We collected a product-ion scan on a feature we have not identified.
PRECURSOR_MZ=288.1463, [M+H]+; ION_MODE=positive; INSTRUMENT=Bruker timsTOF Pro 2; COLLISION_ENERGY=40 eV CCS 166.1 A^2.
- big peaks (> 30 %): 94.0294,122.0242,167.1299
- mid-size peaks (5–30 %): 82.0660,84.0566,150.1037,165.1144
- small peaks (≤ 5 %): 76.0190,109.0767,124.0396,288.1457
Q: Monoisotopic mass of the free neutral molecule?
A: 287.1382
Q: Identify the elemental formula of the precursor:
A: C14H18N5O2+
Q: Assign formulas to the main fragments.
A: 167.1299 C8H15N4+; 122.0242 C6H4NO2+; 94.0294 C5H4NO+; 84.0566 C3H6N3+; 82.0660 C5H8N+
Q: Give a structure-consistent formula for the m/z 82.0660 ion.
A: C5H8N+
Q: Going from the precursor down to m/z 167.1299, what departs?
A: C6H3NO2
Q: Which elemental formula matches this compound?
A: C14H17N5O2
Q: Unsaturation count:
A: 9
Q: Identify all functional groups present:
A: amide, phenol, pyridine, piperidine
Q: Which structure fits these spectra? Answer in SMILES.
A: n1cn(C)c(C2CCN(C(=O)c3cncc(O)c3)CC2)n1
